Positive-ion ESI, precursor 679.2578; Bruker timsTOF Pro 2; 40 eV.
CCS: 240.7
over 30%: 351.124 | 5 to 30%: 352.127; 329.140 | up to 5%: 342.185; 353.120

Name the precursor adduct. [2M+Na]+
Calculate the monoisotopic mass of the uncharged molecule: 328.1336
Give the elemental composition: C17H17FN4O2
